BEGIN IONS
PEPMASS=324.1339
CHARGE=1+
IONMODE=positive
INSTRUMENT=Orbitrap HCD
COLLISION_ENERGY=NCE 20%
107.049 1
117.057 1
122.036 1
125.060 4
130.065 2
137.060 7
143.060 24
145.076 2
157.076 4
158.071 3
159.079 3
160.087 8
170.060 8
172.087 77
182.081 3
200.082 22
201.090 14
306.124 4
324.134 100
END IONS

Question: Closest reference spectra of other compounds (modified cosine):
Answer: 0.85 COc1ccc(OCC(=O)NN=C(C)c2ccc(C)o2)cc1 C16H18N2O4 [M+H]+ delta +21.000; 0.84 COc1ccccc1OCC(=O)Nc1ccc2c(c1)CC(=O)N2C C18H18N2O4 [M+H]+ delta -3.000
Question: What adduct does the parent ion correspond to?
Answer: [M+H]+
Question: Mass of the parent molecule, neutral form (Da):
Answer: 323.1270
Question: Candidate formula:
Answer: C18H17N3O3
Question: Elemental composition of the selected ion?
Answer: C18H18N3O3+
Question: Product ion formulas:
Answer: 200.082 C11H10N3O+, 172.087 C10H10N3+, 143.060 C9H7N2+
Question: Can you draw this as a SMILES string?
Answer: COc1ccccc1OCC(=O)NN=Cc1c[nH]c2ccccc12
